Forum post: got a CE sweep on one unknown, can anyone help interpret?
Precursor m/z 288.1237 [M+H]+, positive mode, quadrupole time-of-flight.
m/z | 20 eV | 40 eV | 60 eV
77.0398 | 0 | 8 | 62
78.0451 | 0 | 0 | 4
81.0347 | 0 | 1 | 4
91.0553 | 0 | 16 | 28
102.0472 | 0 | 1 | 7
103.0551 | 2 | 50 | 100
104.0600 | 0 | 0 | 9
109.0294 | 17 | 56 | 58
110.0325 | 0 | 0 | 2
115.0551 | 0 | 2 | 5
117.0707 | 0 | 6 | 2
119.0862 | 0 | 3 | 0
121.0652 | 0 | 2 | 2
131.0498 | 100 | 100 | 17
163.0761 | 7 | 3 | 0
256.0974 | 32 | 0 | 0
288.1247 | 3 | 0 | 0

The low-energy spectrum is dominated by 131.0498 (C9H7O+), the high-energy spectrum by 103.0551 (C8H7+).
Empirical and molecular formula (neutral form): C16H17NO4
Proposed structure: c1cc(C(=O)OC)ccc1CCNC(=O)c1occc1C
Record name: methyl 4-{2-[(3-methylfuran-2-yl)formamido]ethyl}benzoate
